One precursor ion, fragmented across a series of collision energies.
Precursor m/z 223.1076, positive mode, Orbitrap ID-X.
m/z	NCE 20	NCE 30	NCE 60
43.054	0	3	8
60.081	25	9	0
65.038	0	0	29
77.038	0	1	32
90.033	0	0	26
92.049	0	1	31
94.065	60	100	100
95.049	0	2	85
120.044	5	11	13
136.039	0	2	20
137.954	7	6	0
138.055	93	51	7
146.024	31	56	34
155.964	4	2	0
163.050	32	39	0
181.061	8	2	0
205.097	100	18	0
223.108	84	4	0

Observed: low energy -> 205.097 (C11H13N2O2+) base peak; high energy -> 94.065 (C6H8N+) base peak.
ADDUCT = [M+H]+
FRAGMENTS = 205.097 C11H13N2O2+, 163.050 C8H7N2O2+, 146.024 C8H4NO2+, 138.055 C7H8NO2+, 136.039 C7H6NO2+, 120.044 C7H6NO+, 95.049 C6H7O+, 94.065 C6H8N+
FORMULA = C11H14N2O3
SMILES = CC(C)NC(=O)Nc1cccc(C(=O)O)c1
